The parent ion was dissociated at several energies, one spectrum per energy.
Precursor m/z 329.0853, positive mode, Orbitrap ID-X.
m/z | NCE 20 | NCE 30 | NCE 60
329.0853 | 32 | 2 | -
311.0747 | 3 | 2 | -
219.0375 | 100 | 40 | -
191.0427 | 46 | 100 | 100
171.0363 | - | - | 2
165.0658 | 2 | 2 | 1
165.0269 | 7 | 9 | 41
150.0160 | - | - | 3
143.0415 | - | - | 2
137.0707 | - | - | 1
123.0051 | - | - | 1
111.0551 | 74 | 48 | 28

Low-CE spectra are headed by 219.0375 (C8H6F3N2O2+); high-CE spectra are headed by 191.0427 (C7H6F3N2O+).
{"adduct": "[M+H]+", "fragments": "219.0375 C8H6F3N2O2+, 191.0427 C7H6F3N2O+, 165.0269 C5H4F3N2O+, 111.0551 C5H7N2O+", "formula": "C13H11F3N4O3", "smiles": "CC(C(=O)Nc1ncccc1O)n1nc(C(F)(F)F)ccc1=O"}
